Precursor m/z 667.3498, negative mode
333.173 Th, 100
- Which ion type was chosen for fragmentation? [2M-H]-
- Neutral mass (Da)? 334.1794
- What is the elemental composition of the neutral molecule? C20H22N4O
- Major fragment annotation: 333.173 C20H21N4O-
- Instrument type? Bruker timsTOF Pro 2
- Collision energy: 20 eV
- CCS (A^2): 261.4
